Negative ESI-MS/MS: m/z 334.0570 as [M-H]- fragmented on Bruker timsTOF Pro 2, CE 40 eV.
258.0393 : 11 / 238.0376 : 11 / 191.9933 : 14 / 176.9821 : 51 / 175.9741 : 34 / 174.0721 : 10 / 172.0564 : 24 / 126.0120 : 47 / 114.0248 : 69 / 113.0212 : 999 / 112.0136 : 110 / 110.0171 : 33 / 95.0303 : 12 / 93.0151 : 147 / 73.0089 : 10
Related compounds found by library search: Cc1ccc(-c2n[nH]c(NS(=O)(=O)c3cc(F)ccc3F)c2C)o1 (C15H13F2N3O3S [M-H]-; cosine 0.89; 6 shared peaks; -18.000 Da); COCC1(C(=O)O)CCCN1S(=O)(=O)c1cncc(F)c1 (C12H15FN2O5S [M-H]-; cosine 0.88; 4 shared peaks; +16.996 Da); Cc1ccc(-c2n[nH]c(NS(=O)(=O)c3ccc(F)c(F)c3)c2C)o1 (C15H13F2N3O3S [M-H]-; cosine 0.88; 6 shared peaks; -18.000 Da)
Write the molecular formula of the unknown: C13H15F2NO5S
What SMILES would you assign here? COCC1(C(=O)O)CCCN1S(=O)(=O)c1cccc(F)c1F
State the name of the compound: 1-(2,3-difluorobenzenesulfonyl)-2-(methoxymethyl)pyrrolidine-2-carboxylic acid
